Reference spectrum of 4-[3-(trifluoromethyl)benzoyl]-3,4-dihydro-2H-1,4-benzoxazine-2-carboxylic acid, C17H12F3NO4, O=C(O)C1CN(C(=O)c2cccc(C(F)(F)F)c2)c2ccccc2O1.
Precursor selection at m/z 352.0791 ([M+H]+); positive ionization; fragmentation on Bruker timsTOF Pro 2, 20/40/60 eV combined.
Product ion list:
**w (≤ 5 %)** 106.0654 [C7H8N+], 352.0794 [C17H13F3NO4+]
**m (5–30 %)** 134.0603 [C8H8NO+]
**s (> 30 %)** 145.0262 [C7H4F3+], 173.0213 [C8H4F3O+]
Ion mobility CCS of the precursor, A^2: 170.2
